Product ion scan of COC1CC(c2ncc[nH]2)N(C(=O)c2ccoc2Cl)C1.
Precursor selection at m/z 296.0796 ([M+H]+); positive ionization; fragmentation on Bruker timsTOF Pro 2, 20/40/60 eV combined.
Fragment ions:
(72.985; 7) "C3H2Cl+", (78.035; 7) "C5H4N+", (86.964; 10), (95.061; 5) "C5H7N2+", (100.979; 2) "C4H2ClO+", (119.061; 100) "C7H7N2+", (128.974; 63) "C5H2ClO2+", (170.001; 3) "C7H5ClNO2+", (202.027; 8) "C8H9ClNO3+", (296.080; 24) "C13H15ClN3O3+"
CCS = 162.2
